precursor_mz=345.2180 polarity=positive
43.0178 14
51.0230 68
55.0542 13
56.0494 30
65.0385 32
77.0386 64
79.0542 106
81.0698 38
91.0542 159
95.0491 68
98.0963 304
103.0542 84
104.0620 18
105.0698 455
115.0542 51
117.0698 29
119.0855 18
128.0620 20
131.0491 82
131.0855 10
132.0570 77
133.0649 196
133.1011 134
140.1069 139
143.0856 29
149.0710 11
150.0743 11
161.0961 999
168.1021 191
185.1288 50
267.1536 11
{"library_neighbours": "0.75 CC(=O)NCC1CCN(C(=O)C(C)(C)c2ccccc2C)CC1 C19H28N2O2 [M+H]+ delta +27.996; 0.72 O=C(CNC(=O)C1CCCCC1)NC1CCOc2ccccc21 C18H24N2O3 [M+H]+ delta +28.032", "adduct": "[M+H]+", "formula": "C20H28N2O3", "smiles": "CCc1cccc2c1OCCC2NC(=O)C1(NC(C)=O)CCCCC1", "instrument": "Orbitrap ID-X, MSn scans merged into one pseudo-MS2", "collision_energy": "stepped or merged NCE 15/20/40/60"}
